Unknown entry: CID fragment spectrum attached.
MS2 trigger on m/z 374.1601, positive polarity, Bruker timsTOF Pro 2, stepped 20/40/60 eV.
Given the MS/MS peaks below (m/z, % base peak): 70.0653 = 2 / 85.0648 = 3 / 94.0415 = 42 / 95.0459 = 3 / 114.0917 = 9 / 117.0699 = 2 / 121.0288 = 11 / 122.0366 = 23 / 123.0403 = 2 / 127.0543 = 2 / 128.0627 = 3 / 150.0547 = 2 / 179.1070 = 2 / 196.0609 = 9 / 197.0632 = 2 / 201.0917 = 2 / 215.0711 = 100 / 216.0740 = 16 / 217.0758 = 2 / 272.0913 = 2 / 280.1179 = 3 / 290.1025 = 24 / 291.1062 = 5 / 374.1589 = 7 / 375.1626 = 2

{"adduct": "[M+H]+", "neutral_mass": "373.1525", "precursor_ion": "C20H24NO6+", "fragments": "290.1025 C15H16NO5+, 215.0711 C13H11O3+, 196.0609 C9H10NO4+, 128.0627 C10H8+, 122.0366 C7H6O2+, 121.0288 C7H5O2+, 114.0917 C6H12NO+, 94.0415 C6H6O+", "formula": "C20H23NO6", "rdbe": "10", "groups": "carboxylic acid; amide; benzene ring; furan", "smiles": "C1COCCC1N(CC(=O)O)C(=O)c1cc(COc2ccccc2)c(C)o1", "name": "2-{1-[5-methyl-4-(phenoxymethyl)furan-2-yl]-N-(oxan-4-yl)formamido}acetic acid"}
